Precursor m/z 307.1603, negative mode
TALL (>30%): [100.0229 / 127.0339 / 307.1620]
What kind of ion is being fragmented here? [M-H]-
Which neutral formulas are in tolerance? C15H24N4OS (+1.6 ppm), C12H25FN4O2S (-2.1 ppm), C13H29N2O2PS (-3.8 ppm), C14H29ClN2OS (-4.3 ppm), C17H22F2N2O (-7.9 ppm); 21 CHNOPSFCl formulas within 10 ppm
Elemental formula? C15H24N4OS
Predicted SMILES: C=C(C)CN1CCC(NC(=O)Nc2sc(C)nc2C)CC1
Instrument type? Bruker timsTOF Pro 2
Energy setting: 20 eV
Collision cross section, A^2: 187.0
